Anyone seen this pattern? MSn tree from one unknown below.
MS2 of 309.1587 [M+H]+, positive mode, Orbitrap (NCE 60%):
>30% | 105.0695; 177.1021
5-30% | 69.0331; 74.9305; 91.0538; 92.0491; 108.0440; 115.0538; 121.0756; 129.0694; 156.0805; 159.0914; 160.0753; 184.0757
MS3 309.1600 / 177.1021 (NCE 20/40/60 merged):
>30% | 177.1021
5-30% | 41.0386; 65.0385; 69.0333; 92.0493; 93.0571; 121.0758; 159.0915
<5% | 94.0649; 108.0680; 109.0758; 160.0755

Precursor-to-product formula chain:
C19H21N2O2+, minus C9H8O gives C10H13N2O+
Proposed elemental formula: C19H20N2O2. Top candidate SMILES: O=C(CCc1ccccc1)Nc1cccc(N2CCCC2=O)c1.
